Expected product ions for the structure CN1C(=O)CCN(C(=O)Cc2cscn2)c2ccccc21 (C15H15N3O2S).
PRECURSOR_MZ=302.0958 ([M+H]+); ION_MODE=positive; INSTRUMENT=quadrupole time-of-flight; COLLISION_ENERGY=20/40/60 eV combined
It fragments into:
98.0063|68 "C4H4NS+"
119.0608|37 "C7H7N2+"
120.0684|27 "C7H8N2+"
126.0012|16 "C5H4NOS+"
135.0922|88 "C8H11N2+"
177.1028|100 "C10H13N2O+"
230.0747|15 "C12H12N3S+"
302.0962|85 "C15H16N3O2S+"
CCS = 167.3
